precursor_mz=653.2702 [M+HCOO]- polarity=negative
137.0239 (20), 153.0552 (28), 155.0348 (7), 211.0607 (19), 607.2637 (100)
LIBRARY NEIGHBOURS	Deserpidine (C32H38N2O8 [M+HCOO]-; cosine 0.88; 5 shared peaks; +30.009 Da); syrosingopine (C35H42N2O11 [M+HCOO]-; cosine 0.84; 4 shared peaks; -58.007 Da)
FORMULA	C33H40N2O9
PRECURSOR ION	C34H41N2O11-
FRAGMENTS	607.2637 C33H39N2O9-, 211.0607 C10H11O5-, 153.0552 C8H9O3-
CLASS	Alkaloids and derivatives > Yohimbine alkaloids
SMILES	COC(=O)C1C2CC3c4[nH]c5cc(OC)ccc5c4CCN3CC2CC(OC(=O)c2cc(OC)c(OC)c(OC)c2)C1OC
NAME	reserpine
INSTRUMENT	Orbitrap ID-X
COLLISION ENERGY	merged NCE 15/20/60
